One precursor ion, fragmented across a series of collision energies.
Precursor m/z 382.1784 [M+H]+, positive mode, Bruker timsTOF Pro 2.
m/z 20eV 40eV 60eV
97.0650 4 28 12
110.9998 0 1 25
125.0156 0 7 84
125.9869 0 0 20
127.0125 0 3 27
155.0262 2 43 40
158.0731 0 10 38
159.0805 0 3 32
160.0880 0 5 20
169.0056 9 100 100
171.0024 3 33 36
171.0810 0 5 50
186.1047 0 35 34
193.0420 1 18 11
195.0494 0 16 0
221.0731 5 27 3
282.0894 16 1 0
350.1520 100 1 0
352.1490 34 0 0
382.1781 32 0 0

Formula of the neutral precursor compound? C20H28ClNO4
Annotated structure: COc1ccc(Cl)cc1C1(CNC(=O)CC2(OC)CCC2)CCOCC1
